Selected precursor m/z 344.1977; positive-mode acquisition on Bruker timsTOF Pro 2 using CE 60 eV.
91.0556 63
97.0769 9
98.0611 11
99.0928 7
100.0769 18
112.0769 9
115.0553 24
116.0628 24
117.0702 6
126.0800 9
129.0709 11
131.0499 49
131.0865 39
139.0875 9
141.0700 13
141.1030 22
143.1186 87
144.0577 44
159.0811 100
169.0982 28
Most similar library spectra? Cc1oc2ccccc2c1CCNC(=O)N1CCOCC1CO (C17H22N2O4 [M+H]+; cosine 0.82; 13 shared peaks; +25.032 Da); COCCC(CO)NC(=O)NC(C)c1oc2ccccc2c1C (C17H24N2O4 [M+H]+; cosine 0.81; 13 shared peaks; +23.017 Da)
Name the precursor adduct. [M+H]+
Possible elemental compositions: C19H25N3O3 (+2.4 ppm), C9H26FN9O2S (-2.9 ppm), C14H31F2N3S2 (-6.8 ppm); 39 CHNOPSFCl formulas within 10 ppm
Formula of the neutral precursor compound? C19H25N3O3
Note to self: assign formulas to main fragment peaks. 169.0982 C8H13N2O2+; 159.0811 C11H11O+; 143.1186 C7H15N2O+; 131.0865 C10H11+; 131.0499 C9H7O+; 116.0628 C9H8+; 115.0553 C9H7+; 91.0556 C7H7+
Any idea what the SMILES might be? Cc1c(C(C)NC(=O)N2CCN3CCOCC3C2)oc2ccccc12
